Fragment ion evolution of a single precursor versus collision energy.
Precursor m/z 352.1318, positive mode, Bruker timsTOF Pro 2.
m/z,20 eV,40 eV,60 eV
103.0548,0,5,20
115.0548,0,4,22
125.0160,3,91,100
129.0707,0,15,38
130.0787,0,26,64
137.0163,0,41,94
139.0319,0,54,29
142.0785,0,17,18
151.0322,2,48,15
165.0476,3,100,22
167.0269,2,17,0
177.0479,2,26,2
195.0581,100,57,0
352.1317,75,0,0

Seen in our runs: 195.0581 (C11H12ClO+) tops the low-energy scan, 125.0160 (C7H6Cl+) tops the high-energy scan.
Q: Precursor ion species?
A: [M+H]+
Q: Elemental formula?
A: C18H22ClNO4
Q: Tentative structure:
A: CC1(C(=O)O)CCN(C(=O)C2(c3ccc(Cl)cc3)CCOCC2)C1
